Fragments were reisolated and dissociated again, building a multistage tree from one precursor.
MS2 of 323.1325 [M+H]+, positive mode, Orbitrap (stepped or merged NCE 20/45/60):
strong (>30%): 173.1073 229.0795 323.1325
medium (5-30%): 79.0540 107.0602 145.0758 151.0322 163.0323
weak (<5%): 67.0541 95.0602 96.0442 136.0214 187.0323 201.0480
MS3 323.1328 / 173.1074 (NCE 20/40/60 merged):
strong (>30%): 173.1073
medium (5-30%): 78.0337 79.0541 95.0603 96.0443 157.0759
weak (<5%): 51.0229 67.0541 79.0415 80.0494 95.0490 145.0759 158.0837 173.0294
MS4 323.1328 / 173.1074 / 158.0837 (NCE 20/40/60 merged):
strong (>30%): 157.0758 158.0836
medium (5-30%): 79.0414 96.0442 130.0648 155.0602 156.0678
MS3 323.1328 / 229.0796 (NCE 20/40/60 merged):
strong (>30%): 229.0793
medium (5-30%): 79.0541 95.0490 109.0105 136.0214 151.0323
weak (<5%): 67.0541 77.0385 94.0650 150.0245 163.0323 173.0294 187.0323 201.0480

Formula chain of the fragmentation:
C18H19N4S+, minus C7H6N2S gives C11H13N2+, minus CH3 gives C10H10N2+
C18H19N4S+, minus C5H6N2 gives C13H13N2S+
Molecular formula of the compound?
C18H18N4S
Assigned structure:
c1ccc(N2CC3CCN(c4nc5ccccc5s4)C3C2)nc1
